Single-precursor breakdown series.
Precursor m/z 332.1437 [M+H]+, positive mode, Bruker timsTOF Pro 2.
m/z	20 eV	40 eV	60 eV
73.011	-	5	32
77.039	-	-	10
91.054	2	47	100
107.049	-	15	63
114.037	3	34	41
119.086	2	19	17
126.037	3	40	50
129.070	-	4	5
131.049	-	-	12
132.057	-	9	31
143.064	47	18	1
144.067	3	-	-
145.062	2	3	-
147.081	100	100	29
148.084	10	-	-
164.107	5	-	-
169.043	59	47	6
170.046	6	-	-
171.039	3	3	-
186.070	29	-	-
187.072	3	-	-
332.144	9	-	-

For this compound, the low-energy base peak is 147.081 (C10H11O+) and the high-energy base peak is 91.054 (C7H7+).
From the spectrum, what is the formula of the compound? C17H21N3O2S. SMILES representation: Cc1cnc(CCNC(=O)NC2CCCOc3ccccc32)s1.
